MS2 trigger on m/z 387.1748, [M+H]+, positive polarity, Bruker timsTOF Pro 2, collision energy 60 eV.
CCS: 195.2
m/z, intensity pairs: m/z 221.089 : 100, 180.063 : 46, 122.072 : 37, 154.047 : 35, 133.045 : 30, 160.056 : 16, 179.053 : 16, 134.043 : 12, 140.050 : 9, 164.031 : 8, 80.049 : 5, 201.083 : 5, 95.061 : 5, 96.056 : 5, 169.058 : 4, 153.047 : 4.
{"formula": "C19H20F2N6O", "groups": "amide; aniline nitrogen; benzene ring; pyrazole; pyrimidine; aryl fluoride", "smiles": "Cc1nn(-c2ccc(F)cc2F)c(C)c1CC(=O)NCCNc1ncccn1"}
